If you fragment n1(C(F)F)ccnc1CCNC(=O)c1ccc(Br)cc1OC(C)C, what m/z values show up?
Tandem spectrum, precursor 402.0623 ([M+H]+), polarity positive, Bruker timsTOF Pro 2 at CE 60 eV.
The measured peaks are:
83.0609 51 C4H7N2+
95.0611 163
116.9338 45
122.0721 21
133.0577 237 C5H7F2N2+
142.9494 351 C5H4Br+
145.0576 196 C6H7F2N2+
162.0844 33 C6H10F2N3+
170.9444 243 C6H4BrO+
198.9394 999 C7H4BrO2+
222.9748 23 C10H8BrO+
